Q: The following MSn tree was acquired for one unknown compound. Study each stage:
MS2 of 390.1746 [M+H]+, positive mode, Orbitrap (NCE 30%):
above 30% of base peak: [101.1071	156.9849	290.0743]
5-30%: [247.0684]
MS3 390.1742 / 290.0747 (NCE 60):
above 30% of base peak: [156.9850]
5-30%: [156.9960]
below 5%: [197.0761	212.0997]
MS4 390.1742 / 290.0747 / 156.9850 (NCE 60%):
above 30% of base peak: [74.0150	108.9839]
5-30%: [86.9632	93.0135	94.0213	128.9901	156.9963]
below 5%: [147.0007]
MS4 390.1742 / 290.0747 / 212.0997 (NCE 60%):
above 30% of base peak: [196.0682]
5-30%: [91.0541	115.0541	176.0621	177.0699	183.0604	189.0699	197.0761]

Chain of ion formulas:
C21H26ClFN3O+, minus C5H12N2 gives C16H14ClFNO+, minus C9H11N gives C7H3ClFO+
- Molecular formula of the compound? C21H25ClFN3O
- Elucidated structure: Cc1ccc(C(CNC(=O)c2c(F)cccc2Cl)N2CCN(C)CC2)cc1
